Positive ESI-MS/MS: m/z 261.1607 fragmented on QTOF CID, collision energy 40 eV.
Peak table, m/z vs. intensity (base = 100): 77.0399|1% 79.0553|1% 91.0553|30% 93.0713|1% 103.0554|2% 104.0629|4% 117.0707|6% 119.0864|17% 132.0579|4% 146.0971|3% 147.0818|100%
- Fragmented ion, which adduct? [M+H]+
- Neutral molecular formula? C15H20N2O2
- Tentative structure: c1(C(C)C)ccc(C(=O)NC2CCCNC2=O)cc1
